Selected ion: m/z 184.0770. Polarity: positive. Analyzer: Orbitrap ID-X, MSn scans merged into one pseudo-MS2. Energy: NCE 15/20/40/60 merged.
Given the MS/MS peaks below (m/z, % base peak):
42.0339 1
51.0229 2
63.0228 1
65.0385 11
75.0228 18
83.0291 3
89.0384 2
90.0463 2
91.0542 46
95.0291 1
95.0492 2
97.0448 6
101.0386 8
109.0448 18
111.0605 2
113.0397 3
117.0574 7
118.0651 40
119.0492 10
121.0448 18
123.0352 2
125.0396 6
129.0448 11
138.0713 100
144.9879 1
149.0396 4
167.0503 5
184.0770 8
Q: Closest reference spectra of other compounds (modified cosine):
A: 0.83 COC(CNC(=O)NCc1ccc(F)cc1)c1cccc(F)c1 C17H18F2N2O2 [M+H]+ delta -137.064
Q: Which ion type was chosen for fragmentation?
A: [M+H]+
Q: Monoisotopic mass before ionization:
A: 183.0696
Q: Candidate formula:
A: C9H10FNO2
Q: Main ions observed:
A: 138.0713 C8H9FN+, 121.0448 C8H6F+, 118.0651 C8H8N+, 91.0542 C7H7+, 75.0228 C6H3+
Q: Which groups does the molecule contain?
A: carboxylic acid; primary amine; benzene ring; aryl fluoride
Q: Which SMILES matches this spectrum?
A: NC(Cc1ccc(F)cc1)C(=O)O
Q: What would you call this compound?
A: p-FLUOROPHENYLALANINE
